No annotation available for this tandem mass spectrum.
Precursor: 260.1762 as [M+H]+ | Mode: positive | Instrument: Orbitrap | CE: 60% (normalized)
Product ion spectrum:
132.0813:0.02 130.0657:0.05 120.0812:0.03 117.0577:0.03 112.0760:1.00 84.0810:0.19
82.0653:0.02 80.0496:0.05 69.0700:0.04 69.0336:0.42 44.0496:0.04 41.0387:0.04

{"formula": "C15H21N3O", "groups": "lactam; tertiary amine; pyridine; pyrrolidine", "smiles": "O=C1CCCN1CCN1CCCC1c1cccnc1"}
